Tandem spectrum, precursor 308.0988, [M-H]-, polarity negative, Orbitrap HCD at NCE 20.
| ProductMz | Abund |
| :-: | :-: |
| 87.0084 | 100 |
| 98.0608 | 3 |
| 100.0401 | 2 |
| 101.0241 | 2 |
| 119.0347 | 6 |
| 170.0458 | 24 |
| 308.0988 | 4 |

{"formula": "C11H19NO9", "fragments": "170.0458 C7H8NO4-, 119.0347 C4H7O4-, 98.0608 C5H8NO-, 87.0084 C3H3O3-", "class": "Carbohydrates and carbohydrate conjugates", "np_class": "Carbohydrates / Aminosugars and aminoglycosides / Aminosugars", "name": "N-acetylneuraminic acid", "smiles": "CC(=O)NC1C(O)CC(O)(C(=O)O)OC1C(O)C(O)CO"}
